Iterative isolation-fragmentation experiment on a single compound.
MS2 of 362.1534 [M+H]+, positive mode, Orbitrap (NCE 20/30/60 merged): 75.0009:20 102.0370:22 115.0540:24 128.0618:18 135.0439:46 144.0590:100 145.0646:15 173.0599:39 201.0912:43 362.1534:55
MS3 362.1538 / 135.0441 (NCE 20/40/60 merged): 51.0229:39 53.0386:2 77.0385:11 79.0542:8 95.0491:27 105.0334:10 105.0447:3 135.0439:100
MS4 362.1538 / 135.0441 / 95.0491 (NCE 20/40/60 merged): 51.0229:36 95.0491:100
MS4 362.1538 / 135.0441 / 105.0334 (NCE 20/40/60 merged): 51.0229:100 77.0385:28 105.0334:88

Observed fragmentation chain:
C18H24N3O3S+, minus C10H17N3OS gives C8H7O2+, minus C2O gives C6H7O+
C18H24N3O3S+, minus C10H17N3OS gives C8H7O2+, minus CH2O gives C7H5O+
Formula:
C18H23N3O3S
Deduced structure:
CCCc1nsc(NCC2(c3ccc4c(c3)OCO4)CCOCC2)n1
